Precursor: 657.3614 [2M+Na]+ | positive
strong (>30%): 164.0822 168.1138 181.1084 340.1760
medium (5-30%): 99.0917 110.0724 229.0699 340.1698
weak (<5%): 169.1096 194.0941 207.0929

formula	C16H23N5O2
smiles	Cn1cc(N2CCC(NC(=O)NCC3CC=CCC3)C2=O)cn1
instrument	Bruker timsTOF Pro 2
collision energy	60 eV
ccs	256.6
